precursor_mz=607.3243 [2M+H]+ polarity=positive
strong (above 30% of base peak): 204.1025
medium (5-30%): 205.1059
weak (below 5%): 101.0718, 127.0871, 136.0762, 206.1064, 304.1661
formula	C16H21N3O3
fragments	304.1661 C16H22N3O3+; 204.1025 C12H14NO2+; 127.0871 C6H11N2O+
groups	lactam; urea; benzene ring
smiles	CCC1Oc2cc(C(C)NC(=O)NC3CC3)ccc2NC1=O
instrument	Bruker timsTOF Pro 2
collision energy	40 eV
ccs	244.5
